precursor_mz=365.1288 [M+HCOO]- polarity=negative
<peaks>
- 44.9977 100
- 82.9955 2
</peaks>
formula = C15H20N4O2S
smiles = O=C(NCc1cccs1)Nc1cnn(CC2CCCCO2)c1
instrument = Orbitrap ID-X
collision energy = 60% (normalized)
